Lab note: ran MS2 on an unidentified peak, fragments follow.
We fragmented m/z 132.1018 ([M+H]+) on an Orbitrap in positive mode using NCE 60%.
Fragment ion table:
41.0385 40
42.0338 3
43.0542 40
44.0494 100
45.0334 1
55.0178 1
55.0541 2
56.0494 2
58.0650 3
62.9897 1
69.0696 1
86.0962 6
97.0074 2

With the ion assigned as [M+H]+, the free molecule has mass 132.1018 - 1.0073 = 131.0945.
Only C6H13NO2 is consistent with the accurate mass at 5 ppm (-0.8 ppm, RDBE 1).
Product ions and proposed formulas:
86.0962 C5H12N+, loss of formic acid (or H2O + CO) (CH2O2); leucine/isoleucine immonium
44.0494 C2H6N+, loss of C4H8O2
43.0542 C3H7+, loss of C3H7NO2
41.0385 C3H5+, loss of C3H9NO2
Candidate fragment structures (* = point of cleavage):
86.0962 *C(N)CC(C)C
NP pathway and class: Amino acids and Peptides; Small peptides
Answer: C6H13NO2, CC(C)CC(N)C(=O)O
